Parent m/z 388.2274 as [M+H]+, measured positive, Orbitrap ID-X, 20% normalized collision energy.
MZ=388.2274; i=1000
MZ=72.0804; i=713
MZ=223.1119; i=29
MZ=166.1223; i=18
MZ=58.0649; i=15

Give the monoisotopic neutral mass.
387.2198
Which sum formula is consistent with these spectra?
C26H29NO2
Peak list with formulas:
72.0804 C4H10N+
What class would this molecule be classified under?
Phenylpropanoids and polyketides / Stilbenes
NPClassifier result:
Shikimates and Phenylpropanoids; Flavonoids
Q: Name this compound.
4-Hydroxytamoxifen
Top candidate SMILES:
CCC(=C(c1ccc(O)cc1)c1ccc(OCCN(C)C)cc1)c1ccccc1
List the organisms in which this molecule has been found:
Penicillium aurantiacobrunneum
